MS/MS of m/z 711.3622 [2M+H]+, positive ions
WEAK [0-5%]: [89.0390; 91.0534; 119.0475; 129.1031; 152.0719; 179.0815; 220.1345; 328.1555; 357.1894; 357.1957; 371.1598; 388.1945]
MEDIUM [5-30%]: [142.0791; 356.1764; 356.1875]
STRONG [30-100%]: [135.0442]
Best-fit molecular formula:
C21H25NO4
Peak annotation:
356.1875 C21H26NO4+, 328.1555 C19H22NO4+, 142.0791 C11H10+, 135.0442 C8H7O2+, 89.0390 C7H5+
Annotation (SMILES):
CCOc1cc2c(cc1OCC)CN(C(=O)c1cccc(CO)c1)CC2
Instrument:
Bruker timsTOF Pro 2
Which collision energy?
60 eV
CCS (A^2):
266.2
